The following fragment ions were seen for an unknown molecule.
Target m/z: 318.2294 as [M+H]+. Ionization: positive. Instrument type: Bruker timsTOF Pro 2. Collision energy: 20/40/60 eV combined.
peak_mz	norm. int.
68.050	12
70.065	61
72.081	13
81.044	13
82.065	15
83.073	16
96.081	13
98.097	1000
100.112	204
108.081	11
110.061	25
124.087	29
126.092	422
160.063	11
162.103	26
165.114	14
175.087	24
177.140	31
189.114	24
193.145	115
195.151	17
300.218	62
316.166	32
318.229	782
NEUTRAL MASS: 317.2216
NEUTRAL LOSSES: H2O (water) to 300.218
FORMULA: C17H27N5O
RDBE: 7
GROUPS: amide; tertiary amine; pyrrolidine; pyrimidine
NAME: 2-[cyclopropyl(ethyl)amino]-1-(3-{methyl[(pyrimidin-2-yl)methyl]amino}pyrrolidin-1-yl)ethan-1-one
SMILES: CCN(CC(=O)N1CCC(N(C)Cc2ncccn2)C1)C1CC1
